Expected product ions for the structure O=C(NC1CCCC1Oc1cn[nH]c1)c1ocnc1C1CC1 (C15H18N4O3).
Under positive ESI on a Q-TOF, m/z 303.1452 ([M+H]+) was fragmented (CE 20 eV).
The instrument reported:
* 108.045	12
* 136.040	100
* 153.067	16
* 191.118	4
* 219.113	65
* 303.146	25
Ion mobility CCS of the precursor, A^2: 173.3
